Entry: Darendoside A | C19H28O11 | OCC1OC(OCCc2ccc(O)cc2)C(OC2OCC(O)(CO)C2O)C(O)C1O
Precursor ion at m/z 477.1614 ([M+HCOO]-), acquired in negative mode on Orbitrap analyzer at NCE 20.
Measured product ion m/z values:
# Big peaks, > 30 %
431.1536 [C19H27O11-]
# Mid-size peaks, 5–30 %
149.0449 [C5H9O5-], 299.1114 [C14H19O7-], 191.0551 [C7H11O6-]
# Small peaks, ≤ 5 %
89.0239 [C3H5O3-], 161.0449 [C6H9O5-], 99.0082 [C4H3O3-]
